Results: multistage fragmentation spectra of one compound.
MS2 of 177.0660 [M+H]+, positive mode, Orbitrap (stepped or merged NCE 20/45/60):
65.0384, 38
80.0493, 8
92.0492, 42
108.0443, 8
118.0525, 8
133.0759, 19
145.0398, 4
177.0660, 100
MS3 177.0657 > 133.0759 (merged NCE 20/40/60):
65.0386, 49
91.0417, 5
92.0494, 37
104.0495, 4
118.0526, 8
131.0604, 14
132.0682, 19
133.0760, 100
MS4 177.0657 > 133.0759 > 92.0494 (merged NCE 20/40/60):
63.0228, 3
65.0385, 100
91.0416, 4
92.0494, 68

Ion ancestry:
C9H9N2O2+ -(CO2)-> C8H9N2+ -(C2H3N)-> C6H6N+
formula	C9H8N2O2
smiles	Cc1[nH]nc2ccc(C(=O)O)cc12
